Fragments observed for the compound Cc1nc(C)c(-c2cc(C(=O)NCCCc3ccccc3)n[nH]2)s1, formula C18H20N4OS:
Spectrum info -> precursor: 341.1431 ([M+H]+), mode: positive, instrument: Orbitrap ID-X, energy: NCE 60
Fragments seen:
| m/e | I |
| ----- | ----- |
| 65.039 | 8 |
| 91.054 | 4 |
| 92.049 | 6 |
| 109.011 | 100 |
| 117.057 | 6 |
| 149.029 | 6 |
| 150.037 | 66 |
| 151.033 | 2 |
| 178.032 | 5 |
| 206.038 | 51 |
| 224.049 | 33 |
